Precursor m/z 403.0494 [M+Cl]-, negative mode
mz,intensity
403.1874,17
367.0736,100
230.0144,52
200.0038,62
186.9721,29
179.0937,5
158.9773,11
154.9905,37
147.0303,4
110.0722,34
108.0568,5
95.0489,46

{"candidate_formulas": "C22H12N2O4 (+0.8 ppm), C14H22ClFN2O2S2 (+1.3 ppm), C16H18Cl2N4O2 (-1.9 ppm), C12H13FN8O3S (-4.2 ppm); 84 CHNOPSFCl formulas within 5 ppm", "formula": "C16H18Cl2N4O2", "precursor_ion": "C16H18Cl3N4O2-", "fragments": "367.0736 C16H17Cl2N4O2-; 230.0144 C10H10Cl2NO-; 200.0038 C9H8Cl2N-; 110.0722 C5H8N3-; 95.0489 C4H5N3-", "smiles": "Cc1cc(NC(=O)N2CCOC(c3ccc(Cl)c(Cl)c3)C2)n(C)n1", "instrument": "Orbitrap ID-X, MSn scans merged into one pseudo-MS2", "collision_energy": "NCE 20/30/40/60 merged"}
